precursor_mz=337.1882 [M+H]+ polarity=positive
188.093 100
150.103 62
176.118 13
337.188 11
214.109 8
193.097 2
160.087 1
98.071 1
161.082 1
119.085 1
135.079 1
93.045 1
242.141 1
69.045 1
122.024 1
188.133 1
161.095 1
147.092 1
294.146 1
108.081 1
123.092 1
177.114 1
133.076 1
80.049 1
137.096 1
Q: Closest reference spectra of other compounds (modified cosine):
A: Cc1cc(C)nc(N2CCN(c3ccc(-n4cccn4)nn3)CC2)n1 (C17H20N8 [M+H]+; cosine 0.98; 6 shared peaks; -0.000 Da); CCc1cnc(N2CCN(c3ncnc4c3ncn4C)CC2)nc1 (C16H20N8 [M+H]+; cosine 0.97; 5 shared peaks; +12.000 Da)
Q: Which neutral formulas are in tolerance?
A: C13H25FN4O5 (+0.1 ppm), C17H20N8 (-0.5 ppm), C14H29N2O5P (-1.4 ppm), C16H30ClFN2S (+2.1 ppm), C14H29FN4S2 (-2.5 ppm); 13 CHNOPSFCl formulas within 5 ppm
Q: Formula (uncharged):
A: C17H20N8
Q: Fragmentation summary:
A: 188.093 C9H10N5+; 176.118 C10H14N3+; 150.103 C8H12N3+
Q: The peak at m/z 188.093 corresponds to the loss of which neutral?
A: C8H11N3
Q: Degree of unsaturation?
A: 12
Q: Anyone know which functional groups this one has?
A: piperazine; pyrazole; pyrimidine
Q: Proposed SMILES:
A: CCc1cnc(N2CCN(c3cc(-n4cccn4)ncn3)CC2)nc1
Q: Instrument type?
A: Orbitrap ID-X
Q: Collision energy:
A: NCE 45
